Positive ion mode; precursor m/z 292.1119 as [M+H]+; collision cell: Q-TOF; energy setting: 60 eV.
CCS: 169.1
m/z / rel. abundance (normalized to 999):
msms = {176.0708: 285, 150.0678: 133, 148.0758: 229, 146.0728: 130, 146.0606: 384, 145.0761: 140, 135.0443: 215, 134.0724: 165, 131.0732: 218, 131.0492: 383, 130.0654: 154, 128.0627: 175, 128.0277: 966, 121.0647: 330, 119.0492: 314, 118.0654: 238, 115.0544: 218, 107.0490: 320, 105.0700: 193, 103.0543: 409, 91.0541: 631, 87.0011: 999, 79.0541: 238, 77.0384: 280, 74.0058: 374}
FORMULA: C14H17N3O2S
SMILES: COc1cc2c(cc1OC)CN(c1nc(C)ns1)CC2
